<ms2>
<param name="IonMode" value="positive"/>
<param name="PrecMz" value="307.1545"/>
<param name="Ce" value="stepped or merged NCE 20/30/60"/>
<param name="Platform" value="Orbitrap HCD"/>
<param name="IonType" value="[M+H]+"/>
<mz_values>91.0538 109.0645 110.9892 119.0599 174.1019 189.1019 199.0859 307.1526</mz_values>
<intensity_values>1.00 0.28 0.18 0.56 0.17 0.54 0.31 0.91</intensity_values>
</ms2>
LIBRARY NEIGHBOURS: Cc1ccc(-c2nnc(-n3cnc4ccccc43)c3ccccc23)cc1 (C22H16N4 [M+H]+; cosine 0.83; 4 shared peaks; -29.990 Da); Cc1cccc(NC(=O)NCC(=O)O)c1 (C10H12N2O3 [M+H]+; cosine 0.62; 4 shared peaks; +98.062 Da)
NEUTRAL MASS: 306.1481
FORMULA: C18H18N4O
FRAGMENTS: 174.1019 C10H12N3+, 91.0538 C7H7+
SMILES: CC(=O)c1nnc(-c2ccc(C)cc2)n1Nc1ccc(C)cc1
